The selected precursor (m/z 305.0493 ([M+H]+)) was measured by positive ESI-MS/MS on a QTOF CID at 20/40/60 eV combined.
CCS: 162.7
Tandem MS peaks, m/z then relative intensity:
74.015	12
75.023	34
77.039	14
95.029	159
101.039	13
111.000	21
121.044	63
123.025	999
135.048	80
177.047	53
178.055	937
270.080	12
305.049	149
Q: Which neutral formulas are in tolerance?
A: C15H10ClFN2O2 (+1.8 ppm), C8H7ClF2N8O (+6.8 ppm), C10H13ClN4O3S (+7.7 ppm); 70 CHNOPSFCl formulas within 10 ppm
Q: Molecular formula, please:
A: C15H10ClFN2O2
Q: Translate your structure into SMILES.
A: Fc1ccccc1-c1nnc(COc2ccccc2Cl)o1
